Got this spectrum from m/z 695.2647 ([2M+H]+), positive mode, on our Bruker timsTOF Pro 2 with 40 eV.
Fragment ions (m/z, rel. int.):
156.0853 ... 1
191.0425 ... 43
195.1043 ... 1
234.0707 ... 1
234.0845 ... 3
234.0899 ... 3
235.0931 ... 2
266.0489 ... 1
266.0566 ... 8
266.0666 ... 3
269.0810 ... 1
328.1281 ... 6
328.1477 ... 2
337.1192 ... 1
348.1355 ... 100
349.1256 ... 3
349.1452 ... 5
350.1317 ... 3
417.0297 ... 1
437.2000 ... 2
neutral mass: 347.1279
precursor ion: C30H41F6N6O2S2+
formula: C15H20F3N3OS
smiles: CCn1cc(C(=O)N2CCSC3CCCCC32)c(C(F)(F)F)n1
